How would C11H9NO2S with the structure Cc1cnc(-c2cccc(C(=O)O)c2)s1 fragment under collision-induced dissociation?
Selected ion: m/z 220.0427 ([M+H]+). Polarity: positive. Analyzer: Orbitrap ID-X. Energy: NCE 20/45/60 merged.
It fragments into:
44.9792 <30>
73.0104 <43>
173.0295 <2> "C10H7NS+"
174.0374 <7> "C10H8NS+"
176.0530 <5> "C10H10NS+"
202.0323 <4> "C11H8NOS+"
220.0427 <100> "C11H10NO2S+"
